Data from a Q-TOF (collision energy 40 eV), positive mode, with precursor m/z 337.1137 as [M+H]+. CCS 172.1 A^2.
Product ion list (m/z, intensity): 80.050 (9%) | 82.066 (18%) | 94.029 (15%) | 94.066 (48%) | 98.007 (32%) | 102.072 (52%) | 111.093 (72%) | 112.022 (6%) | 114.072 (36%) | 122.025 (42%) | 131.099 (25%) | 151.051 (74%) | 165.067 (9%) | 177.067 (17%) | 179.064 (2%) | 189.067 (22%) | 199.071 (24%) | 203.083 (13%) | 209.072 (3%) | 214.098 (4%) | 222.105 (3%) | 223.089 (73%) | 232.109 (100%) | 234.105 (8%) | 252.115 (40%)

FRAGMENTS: 232.109 C12H14N3O2+, 223.089 C11H12FN2O2+, 151.051 C7H7N2O2+
FORMULA: C15H17FN4O2S
GROUPS: amide, phenol, tertiary amine, pyridine, pyrrolidine, thiazole
SMILES: C(NC(=O)c1ncccc1O)C1CC(F)CN1Cc1nccs1
